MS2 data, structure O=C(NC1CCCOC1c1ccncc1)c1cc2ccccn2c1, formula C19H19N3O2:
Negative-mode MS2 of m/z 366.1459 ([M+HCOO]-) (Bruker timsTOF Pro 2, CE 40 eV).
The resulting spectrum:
# Abundant (30-100%)
78.0348 [C5H4N-] 108.0456 [C6H6NO-] 320.1401 [C19H18N3O2-]
# Less abundant (5-30%)
116.0496 [C8H6N-] 141.0471 [C9H5N2-] 159.0538 178.0872 211.0852
Ion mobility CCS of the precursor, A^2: 189.3
